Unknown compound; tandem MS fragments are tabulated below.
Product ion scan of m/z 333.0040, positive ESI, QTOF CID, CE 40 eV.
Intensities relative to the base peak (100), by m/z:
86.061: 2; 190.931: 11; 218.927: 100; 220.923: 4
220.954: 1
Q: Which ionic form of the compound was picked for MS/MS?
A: [M+H]+
Q: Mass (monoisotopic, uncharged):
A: 331.9972
Q: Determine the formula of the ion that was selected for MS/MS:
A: C12H12BrF2N2O2+
Q: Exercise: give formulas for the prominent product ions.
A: 218.927 C7H2BrF2O+, 190.931 C6H2BrF2+
Q: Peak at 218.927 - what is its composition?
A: C7H2BrF2O+
Q: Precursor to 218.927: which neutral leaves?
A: C5H10N2O
Q: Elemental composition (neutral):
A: C12H11BrF2N2O2
Q: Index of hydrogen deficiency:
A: 7
Q: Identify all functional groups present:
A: amide; benzene ring; aryl fluoride; aryl bromide
Q: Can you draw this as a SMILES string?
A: CC1(C(N)=O)CN(C(=O)c2cc(F)cc(Br)c2F)C1
